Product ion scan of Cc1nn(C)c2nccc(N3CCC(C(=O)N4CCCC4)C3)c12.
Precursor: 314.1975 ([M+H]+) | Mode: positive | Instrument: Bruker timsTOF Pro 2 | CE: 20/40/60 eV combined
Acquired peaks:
84.081   4
146.073   4
147.076   4
152.108   4
175.098   30
215.130   18
243.124   6
314.198   100
Collision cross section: 177.6
